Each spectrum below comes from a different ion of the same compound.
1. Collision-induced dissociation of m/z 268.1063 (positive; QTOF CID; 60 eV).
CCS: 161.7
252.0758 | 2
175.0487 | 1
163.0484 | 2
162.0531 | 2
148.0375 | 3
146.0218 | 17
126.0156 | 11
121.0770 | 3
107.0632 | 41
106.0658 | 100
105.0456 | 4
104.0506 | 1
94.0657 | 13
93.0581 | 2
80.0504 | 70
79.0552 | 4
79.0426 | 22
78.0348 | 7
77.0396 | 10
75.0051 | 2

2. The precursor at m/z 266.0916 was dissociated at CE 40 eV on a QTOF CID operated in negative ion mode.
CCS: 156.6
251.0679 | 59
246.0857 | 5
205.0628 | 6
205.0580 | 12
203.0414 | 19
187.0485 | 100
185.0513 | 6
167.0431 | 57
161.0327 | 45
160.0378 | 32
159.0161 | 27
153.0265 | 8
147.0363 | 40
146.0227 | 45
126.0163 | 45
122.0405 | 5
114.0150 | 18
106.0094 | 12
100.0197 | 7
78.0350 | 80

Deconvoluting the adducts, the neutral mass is 267.0990 from 268.1063 as [M+H]+; 267.0989 from 266.0916 as [M-H]-.
- MolecularFormula: C13H12F3N3
- Which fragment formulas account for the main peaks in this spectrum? from the [M-H]- precursor, 251.0679 C12H8F3N3-; 187.0485 C8H6F3N2-; 167.0431 C8H5F2N2-; 161.0327 C6H4F3N2-; 78.0350 C5H4N-
- What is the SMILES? CC(Nc1ccc(C(F)(F)F)cn1)c1ccncc1
